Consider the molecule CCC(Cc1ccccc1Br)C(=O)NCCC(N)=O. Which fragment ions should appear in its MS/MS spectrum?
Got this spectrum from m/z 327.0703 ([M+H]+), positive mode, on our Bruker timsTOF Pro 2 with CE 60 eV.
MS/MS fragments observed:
m/z 168.966: 100.0 C7H6Br+ / m/z 90.047: 46.2 C7H6+ / m/z 89.039: 15.5 C7H5+ / m/z 72.045: 2.7 C3H6NO+
Ion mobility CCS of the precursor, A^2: 162.1
